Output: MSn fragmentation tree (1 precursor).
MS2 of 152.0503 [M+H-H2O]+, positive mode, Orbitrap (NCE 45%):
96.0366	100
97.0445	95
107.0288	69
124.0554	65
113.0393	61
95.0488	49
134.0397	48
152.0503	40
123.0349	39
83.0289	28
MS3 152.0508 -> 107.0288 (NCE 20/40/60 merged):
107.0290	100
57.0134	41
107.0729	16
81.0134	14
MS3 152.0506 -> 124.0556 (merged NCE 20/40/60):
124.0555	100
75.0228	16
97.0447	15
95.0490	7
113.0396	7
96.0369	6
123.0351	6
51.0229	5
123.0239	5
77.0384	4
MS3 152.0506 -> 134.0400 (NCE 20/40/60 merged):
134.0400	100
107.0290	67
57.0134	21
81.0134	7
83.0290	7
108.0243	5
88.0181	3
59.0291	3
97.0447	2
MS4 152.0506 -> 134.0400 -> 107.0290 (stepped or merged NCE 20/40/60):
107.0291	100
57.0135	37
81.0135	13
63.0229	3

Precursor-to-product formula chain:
C8H7FNO+ -(CH3NO)-> C7H4F+
C8H7FNO+ -(CO)-> C7H7FN+
C8H7FNO+ -(H2O)-> C8H5FN+ -(CHN)-> C7H4F+
FORMULA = C8H8FNO2
SMILES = CNc1ccc(F)cc1C(=O)O
NAME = 5-fluoro-2-(methylamino)benzoic acid
